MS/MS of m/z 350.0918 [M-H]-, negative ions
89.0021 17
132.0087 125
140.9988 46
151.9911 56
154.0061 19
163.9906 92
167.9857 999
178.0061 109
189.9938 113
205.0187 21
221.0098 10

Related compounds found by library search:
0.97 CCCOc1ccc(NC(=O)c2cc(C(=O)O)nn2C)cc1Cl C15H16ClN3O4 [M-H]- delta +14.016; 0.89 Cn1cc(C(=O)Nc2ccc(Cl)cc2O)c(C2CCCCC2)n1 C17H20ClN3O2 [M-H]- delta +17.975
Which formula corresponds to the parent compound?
C16H18ClN3O4
Formula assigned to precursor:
C16H17ClN3O4-
Write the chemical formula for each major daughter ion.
167.9857 C7H3ClNO2-; 163.9906 C8H3ClNO-; 151.9911 C7H3ClNO-; 132.0087 C7H2NO2-
Calculate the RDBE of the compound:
9
Can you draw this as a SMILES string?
CC(C)COc1ccc(NC(=O)c2cc(C(=O)O)nn2C)cc1Cl
Which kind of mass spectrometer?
Bruker timsTOF Pro 2
Collision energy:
60 eV
Collision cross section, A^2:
199.3
